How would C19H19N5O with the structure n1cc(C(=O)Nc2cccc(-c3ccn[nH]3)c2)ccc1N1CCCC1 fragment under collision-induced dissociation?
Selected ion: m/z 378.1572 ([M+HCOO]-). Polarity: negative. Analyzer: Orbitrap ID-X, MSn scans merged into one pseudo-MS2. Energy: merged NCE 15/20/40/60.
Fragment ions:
332.152 / 100 <C19H18N5O->
330.136 / 3
184.051 / 55 <C10H6N3O->
141.046 / 5 <C9H5N2->
76.019 / 3 <C5H2N->
44.998 / 6
41.998 / 7 <CNO->
